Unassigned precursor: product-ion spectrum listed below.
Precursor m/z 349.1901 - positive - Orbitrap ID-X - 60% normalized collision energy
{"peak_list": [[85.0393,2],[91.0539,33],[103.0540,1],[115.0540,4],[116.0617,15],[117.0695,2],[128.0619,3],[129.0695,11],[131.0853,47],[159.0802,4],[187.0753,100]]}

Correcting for [M+H]+, the parent compound comes out at 349.1901 - 1.0073 = 348.1828 Da.
Accurate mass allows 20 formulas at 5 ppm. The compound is C22H24N2O2 (-2.7 ppm, 12 rings plus double bonds).
Interpreting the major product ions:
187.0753 C12H11O2+, loss of C10H14N2
159.0802 C11H11O+, loss of C11H14N2O
131.0853 C10H11+, loss of C12H14N2O2
129.0695 C10H9+, loss of C12H16N2O2
116.0617 C9H8+, loss of C13H17N2O2
115.0540 C9H7+, loss of C13H18N2O2
91.0539 C7H7+, loss of C15H18N2O2; benzyl/tropylium
Confirmed: NC1CN(C(=O)c2oc3c(C)ccc(C)c3c2C)CC1c1ccccc1 (C22H24N2O2).
